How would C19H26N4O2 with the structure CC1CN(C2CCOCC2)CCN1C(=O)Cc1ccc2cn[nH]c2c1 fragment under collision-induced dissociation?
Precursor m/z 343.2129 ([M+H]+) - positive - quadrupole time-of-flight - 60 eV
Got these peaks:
Dominant (>30%): m/z 131.0612 [C8H7N2+]
Intermediate (5-30%): m/z 77.0387 [C6H5+]; 98.0849 [C5H10N2+]; 101.1080 [C5H13N2+]; 103.0559; 113.1076 [C6H13N2+]
Minor (<5%): m/z 84.0804 [C5H10N+]; 104.0509
